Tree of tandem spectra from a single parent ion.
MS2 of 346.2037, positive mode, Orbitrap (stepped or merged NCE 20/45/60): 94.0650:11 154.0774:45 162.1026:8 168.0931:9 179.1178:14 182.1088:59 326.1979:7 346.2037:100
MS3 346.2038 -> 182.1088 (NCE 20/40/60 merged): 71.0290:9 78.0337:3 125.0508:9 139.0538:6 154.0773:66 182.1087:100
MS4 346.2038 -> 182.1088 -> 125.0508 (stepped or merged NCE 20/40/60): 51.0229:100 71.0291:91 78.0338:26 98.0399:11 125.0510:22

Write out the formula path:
C18H25FN5O+ -(C9H12N2O)-> C9H13FN3+ -(C3H7N)-> C6H6FN2+
Question: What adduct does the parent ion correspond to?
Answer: [M+H]+
Question: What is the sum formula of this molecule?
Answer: C18H24FN5O
Question: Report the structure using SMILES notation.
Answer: CCc1ncnc(N2CCCN(Cc3ccn(C)c(=O)c3)CC2)c1F
